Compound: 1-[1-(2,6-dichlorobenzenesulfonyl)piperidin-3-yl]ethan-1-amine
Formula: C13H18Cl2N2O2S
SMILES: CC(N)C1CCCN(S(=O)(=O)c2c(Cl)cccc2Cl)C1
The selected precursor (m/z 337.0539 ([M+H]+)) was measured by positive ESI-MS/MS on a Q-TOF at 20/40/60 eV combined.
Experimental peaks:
337.055:70
320.029:100
251.966:35
237.950:4
210.939:5
208.923:51
192.928:4
172.968:17
160.956:33
144.961:57
132.961:13
110.097:14
108.985:19
96.082:7
82.066:6
CCS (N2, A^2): 167.8
